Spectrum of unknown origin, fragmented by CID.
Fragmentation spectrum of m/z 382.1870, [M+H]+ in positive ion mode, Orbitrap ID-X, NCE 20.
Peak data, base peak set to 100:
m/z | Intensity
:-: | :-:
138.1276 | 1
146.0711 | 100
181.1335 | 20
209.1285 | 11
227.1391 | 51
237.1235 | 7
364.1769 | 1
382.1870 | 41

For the [M+H]+ case the neutral comes to 382.1870 - 1.0073 = 381.1797 Da.
Within 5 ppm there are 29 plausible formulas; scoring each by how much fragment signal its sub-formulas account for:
C18H25F2N5S -0.4 ppm, 83%
C20H23N5O3 -1.0 ppm, 100%
C15H24ClN9O +1.3 ppm, 100%
C14H24N9O2P +1.7 ppm, 73%
C17H24FN5O4 -4.0 ppm, 100%
Tied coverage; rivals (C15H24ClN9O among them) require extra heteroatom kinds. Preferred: C20H23N5O3, -1.0 ppm, RDBE 12.
Product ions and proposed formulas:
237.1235 C12H17N2O3+, loss of C8H7N3
209.1285 C11H17N2O2+, loss of C9H7N3O
181.1335 C10H17N2O+, loss of C10H7N3O2
146.0711 C8H8N3+, loss of C12H16N2O3
Give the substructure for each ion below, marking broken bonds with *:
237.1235 *C(=O)CN1C(=O)NC2(CC(C)CC(C)C2)C1=O
209.1285 *CN1C(=O)NC2(CC(C)CC(C)C2)C1=O
146.0711 *Nc1ccc2nccnc2c1
Annotation: CC1CC(C)CC2(C1)NC(=O)N(CC(=O)Nc1ccc3nccnc3c1)C2=O, C20H23N5O3
